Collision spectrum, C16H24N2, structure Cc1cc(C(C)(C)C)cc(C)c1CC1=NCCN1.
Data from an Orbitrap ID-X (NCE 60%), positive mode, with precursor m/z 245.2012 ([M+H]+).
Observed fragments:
strong (>30%): 189.1387 [C12H17N2+] 229.1703 [C15H21N2+] 44.0495 [C2H6N+] 57.0699 [C4H9+] 245.2015 [C16H25N2+] 175.1483 [C13H19+] 161.1325 [C12H17+] 133.1012 119.0855 [C9H11+] 160.1247 [C12H16+]
medium (5-30%): 230.1780 [C15H22N2+] 147.1169 [C11H15+] 145.1012 [C11H13+] 84.0681 [C4H8N2+] 105.0699 [C8H9+] 215.1545 [C14H19N2+] 55.0543 [C4H7+] 121.1011 [C9H13+] 146.1092 [C11H14+] 135.1169
